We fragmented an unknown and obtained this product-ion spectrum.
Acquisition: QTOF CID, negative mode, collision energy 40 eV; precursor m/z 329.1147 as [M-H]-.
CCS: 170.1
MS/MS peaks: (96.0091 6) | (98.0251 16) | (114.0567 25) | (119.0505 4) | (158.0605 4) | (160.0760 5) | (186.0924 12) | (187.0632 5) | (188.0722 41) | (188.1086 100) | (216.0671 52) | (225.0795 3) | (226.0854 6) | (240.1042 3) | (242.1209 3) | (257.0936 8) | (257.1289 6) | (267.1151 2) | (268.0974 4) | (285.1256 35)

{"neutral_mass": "330.1216", "fragments": "285.1256 C16H17N2O3-; 216.0671 C12H10NO3-; 188.1086 C12H14NO-; 188.0722 C11H10NO2-; 114.0567 C5H8NO2-", "neutral_losses": "CO2 (carbon dioxide) to 285.1256", "formula": "C17H18N2O5", "groups": "carboxylic acid; amide; imide; benzene ring; pyrrolidine", "smiles": "O=C1CC(Cc2ccc(C(=O)N3CCCC3C(=O)O)cc2)C(=O)N1"}
